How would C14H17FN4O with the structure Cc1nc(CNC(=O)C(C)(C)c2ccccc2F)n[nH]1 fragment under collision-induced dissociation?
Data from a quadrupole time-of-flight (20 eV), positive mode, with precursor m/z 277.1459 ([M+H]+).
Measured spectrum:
m/z & Int. & ion \\
96.056 & 5 & C4H6N3+ \\
109.045 & 6 & C7H6F+ \\
113.083 & 7 & C4H9N4+ \\
123.067 & 5 & C5H7N4+ \\
137.077 & 100 & C9H10F+ \\
259.135 & 13 & C14H16FN4+ \\
277.146 & 35 & C14H18FN4O+ \\
